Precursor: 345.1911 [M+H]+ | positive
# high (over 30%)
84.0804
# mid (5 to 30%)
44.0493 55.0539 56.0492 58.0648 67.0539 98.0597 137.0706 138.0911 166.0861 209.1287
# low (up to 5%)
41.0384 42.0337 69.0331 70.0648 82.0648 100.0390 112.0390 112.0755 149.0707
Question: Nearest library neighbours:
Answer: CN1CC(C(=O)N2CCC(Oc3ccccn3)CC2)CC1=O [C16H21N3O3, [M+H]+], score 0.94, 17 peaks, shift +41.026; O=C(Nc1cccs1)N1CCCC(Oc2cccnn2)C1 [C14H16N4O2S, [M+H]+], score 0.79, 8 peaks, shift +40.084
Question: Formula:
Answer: C18H24N4O3
Question: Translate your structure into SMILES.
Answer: CN1CC(C(=O)N2CCC(COc3ccc(C4CC4)nn3)C2)CC1=O
Question: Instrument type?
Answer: Orbitrap ID-X
Question: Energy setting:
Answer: NCE 60
